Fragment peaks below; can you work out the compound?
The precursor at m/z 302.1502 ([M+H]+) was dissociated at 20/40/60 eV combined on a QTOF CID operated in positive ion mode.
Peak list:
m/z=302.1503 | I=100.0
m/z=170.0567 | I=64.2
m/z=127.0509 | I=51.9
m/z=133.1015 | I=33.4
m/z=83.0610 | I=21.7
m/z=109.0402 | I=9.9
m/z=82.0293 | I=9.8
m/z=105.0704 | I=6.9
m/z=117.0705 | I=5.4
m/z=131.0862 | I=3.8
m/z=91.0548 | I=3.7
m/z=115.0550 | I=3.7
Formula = C16H19N3O3
Smiles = OC(=O)c1cnn(C)c1C(=O)NC(C)c1cc(C)cc(C)c1
